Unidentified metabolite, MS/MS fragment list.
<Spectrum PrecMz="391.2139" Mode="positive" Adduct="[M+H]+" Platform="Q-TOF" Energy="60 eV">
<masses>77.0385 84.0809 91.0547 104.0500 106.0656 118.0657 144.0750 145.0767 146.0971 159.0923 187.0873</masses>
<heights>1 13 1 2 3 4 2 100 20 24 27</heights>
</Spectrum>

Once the [M+H]+ adduct is accounted for, M = 391.2139 - 1.0073 = 390.2066 Da.
Within 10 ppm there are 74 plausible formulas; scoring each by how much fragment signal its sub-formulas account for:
C20H27FN4O3 -0.2 ppm, 99%
C21H31N2O3P -1.6 ppm, 99%
C23H26N4O2 +2.7 ppm, 99%
Result: C23H26N4O2 (+2.7 ppm, RDBE 13). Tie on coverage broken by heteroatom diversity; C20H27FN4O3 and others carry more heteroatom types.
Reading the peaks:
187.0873 C11H11N2O+, loss of C12H16N2O
159.0923 C10H11N2+, loss of C13H16N2O2
146.0971 C10H12N+, loss of C13H15N3O2
145.0767 C9H9N2+, loss of C14H18N2O2
118.0657 C8H8N+, loss of C15H19N3O2
106.0656 C7H8N+, loss of C16H19N3O2
84.0809 C5H10N+, loss of C18H17N3O2; tetrahydropyridinium (piperidine type)
Fragment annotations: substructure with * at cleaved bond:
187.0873 *C(=O)CCc1nc2c(C)cccc2[nH]1
159.0923 *CCc1nc2c(C)cccc2[nH]1
145.0767 *Cc1nc2c(C)cccc2[nH]1
118.0657 *CCN(*)c1ccccc1
Identified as Cc1cccc2[nH]c(CCC(=O)N(C)C3CCCN(c4ccccc4)C3=O)nc12 (molecular formula C23H26N4O2).
